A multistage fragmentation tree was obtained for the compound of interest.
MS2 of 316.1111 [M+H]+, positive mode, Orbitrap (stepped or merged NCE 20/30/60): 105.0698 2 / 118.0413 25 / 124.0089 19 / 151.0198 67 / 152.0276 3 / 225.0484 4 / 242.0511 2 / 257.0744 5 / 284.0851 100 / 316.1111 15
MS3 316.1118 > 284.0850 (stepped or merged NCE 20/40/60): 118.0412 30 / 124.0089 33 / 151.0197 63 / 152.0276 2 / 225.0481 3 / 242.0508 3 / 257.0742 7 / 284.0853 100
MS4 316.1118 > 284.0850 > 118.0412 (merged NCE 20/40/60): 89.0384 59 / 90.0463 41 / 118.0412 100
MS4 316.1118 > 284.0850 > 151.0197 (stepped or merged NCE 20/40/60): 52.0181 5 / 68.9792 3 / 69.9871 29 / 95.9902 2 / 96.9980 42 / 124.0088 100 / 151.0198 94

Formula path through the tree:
C16H18N3O2S+ -(CH4O)-> C15H14N3OS+ -(C7H8N3S)-> C8H6O+
C16H18N3O2S+ -(CH4O)-> C15H14N3OS+ -(C9H9O)-> C6H5N3S+
FORMULA: C16H17N3O2S
SMILES: COc1ccccc1C(CNc1ncnc2ccsc12)OC
